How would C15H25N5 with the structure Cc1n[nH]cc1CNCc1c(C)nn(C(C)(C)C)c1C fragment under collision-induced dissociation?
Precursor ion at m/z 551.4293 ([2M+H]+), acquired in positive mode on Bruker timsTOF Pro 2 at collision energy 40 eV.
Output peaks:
109.077 0.593 <C6H9N2+>; 110.072 0.048 <C5H8N3+>; 111.091 0.040 <C6H11N2+>; 126.104 0.051 <C6H12N3+>; 165.140 0.773 <C10H17N2+>; 220.156 1.000 <C11H18N5+>; 221.163 0.034; 276.218 0.571 <C15H26N5+>
Ion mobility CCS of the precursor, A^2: 230.5
